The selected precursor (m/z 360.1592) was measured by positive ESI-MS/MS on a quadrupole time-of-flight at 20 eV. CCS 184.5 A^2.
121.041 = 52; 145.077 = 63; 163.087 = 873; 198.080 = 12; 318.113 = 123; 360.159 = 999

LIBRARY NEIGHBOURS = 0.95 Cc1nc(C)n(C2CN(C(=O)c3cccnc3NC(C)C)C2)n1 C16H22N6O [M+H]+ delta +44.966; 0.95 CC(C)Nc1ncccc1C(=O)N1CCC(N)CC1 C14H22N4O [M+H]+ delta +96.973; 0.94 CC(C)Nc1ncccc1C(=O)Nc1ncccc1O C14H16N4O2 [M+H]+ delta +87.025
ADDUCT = [M+H]+
NEUTRAL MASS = 359.1513
FORMULA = C18H22ClN5O
SMILES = C1CN(C(=O)c2cccnc2NC(C)C)CCN1c1ccc(Cl)cn1
